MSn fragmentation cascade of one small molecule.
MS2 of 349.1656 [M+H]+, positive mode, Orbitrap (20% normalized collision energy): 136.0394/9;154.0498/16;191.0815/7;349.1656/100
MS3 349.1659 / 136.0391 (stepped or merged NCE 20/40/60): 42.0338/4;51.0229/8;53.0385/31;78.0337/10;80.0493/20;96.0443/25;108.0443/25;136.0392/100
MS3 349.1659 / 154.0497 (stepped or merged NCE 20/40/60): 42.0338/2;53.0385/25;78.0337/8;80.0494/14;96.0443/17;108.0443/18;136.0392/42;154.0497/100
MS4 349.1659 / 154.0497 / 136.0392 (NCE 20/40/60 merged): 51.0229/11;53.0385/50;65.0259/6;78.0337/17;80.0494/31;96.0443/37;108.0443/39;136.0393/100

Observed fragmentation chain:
C20H21N4O2+, minus C13H15N3 gives C7H6NO2+
Neutral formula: C20H20N4O2. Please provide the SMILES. Cn1cccc(C(=O)N2CC(n3c(C4CC4)nc4ccccc43)C2)c1=O.
